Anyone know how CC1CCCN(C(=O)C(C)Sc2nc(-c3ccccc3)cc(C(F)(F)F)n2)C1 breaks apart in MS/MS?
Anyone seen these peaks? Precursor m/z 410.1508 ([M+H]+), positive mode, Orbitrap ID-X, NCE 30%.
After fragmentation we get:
Small peaks (<5%): 98.0960, 126.1273 | Mid-size peaks (5-30%): 100.1116 | Big peaks (>30%): 283.0507, 311.0456
